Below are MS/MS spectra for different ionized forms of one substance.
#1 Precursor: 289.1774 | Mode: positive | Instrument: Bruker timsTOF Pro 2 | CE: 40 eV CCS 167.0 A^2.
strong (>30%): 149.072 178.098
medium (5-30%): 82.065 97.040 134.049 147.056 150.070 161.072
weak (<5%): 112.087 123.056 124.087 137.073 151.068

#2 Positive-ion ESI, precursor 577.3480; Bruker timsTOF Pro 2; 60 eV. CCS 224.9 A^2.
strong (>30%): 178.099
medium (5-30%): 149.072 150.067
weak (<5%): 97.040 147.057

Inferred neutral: 288.1701 from 289.1774 as [M+H]+, 288.1704 from 577.3480 as [2M+H]+
Empirical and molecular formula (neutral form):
C14H20N6O
Product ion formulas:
from the [M+H]+ precursor, 178.098 C9H12N3O+; 161.072 C9H9N2O+; 149.072 C8H9N2O+; 147.056 C8H7N2O+; 97.040 C4H5N2O+
Putative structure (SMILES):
CCn1c(C)nnc1CN1CCCC1c1ccc(O)nn1
